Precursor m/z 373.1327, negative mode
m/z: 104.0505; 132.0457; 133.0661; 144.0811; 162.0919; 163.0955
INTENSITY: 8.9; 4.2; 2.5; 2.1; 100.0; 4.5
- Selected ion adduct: [M-H]-
- Formulas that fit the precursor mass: C20H23ClN2O3 (+0.7 ppm), C13H19F5N4O3 (+6.0 ppm), C15H21ClF2N6O (-9.0 ppm), C16H27ClN4S2 (+9.1 ppm); 103 CHNOPSFCl formulas within 10 ppm
- Candidate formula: C20H23ClN2O3
- How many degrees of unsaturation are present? 10
- Deduced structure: c1ccccc1C(NC(=O)CC)C(=O)NCC(OC)c1ccc(Cl)cc1
- MS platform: Bruker timsTOF Pro 2
- Collision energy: 40 eV
- CCS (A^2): 195.1
